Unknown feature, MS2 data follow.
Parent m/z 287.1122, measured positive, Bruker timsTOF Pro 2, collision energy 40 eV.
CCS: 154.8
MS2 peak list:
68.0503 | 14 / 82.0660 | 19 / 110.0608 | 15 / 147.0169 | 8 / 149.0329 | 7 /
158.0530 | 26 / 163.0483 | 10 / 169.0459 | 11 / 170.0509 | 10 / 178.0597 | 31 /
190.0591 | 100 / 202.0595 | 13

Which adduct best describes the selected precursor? [M+H]+. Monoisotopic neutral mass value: 286.1041. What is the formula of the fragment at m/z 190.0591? C7H7F3N3+. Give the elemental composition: C12H13F3N4O. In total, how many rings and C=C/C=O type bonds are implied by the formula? 7. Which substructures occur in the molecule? aniline nitrogen; pyrimidine; trifluoromethyl. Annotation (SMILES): Cc1noc(C)c1CN(C)c1nccc(C(F)(F)F)n1.
